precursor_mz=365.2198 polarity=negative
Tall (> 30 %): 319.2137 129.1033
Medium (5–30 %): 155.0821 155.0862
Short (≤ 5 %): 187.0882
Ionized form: [M+HCOO]-. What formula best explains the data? C17H28N4O2. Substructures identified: amide; tertiary amine; urea; benzene ring. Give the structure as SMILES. CC(C)C(=O)NCCNC(=O)NC(CN(C)C)c1ccccc1. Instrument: Bruker timsTOF Pro 2. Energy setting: 20 eV. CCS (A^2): 194.9.
